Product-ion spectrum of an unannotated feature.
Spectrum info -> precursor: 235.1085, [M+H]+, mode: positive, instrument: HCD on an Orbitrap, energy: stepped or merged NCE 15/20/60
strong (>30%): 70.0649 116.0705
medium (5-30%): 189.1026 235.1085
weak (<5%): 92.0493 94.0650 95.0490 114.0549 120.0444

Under [M+H]+, neutral M equals 235.1085 - 1.0073 = 234.1012 Da.
Formula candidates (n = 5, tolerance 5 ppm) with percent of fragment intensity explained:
C9H15FN2O4 -1.5 ppm, 94%
C12H14N2O3 +3.3 ppm, 100%
C10H19O4P -3.7 ppm, 2%
C10H16F2N2S +4.3 ppm, 62%
C11H19ClO3 -4.5 ppm, 0%
Fragment-based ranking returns C12H14N2O3; error = +3.3 ppm, RDBE = 7.
Annotated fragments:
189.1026 C11H13N2O+, loss of formic acid (or H2O + CO) (CH2O2)
116.0705 C5H10NO2+, loss of C7H5NO
94.0650 C6H8N+, loss of C6H7NO3
92.0493 C6H6N+, loss of C6H9NO3
70.0649 C4H8N+, loss of C8H7NO3; pyrrolinium (proline/pyrrolidine immonium)
Fragment-to-structure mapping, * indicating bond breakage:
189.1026 *C1CCCN1C(=O)Nc1ccccc1
116.0705 *N1CCCC1C(=O)O
94.0650 *Nc1ccccc1
92.0493 *Nc1ccccc1
These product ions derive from C1CCC(C(=O)O)N1C(=O)Nc1ccccc1, molecular formula C12H14N2O3.
